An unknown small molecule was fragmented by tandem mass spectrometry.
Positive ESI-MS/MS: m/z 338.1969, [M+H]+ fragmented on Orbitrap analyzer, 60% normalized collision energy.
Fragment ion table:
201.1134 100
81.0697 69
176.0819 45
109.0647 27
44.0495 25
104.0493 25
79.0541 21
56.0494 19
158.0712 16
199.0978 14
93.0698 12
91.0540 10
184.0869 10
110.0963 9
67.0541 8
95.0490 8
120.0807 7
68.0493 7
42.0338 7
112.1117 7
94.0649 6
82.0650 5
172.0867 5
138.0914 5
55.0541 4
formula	C19H23N5O
smiles	O=C(C1CC12CCNCC2)N1CCn2c(nnc2-c2ccccc2)C1
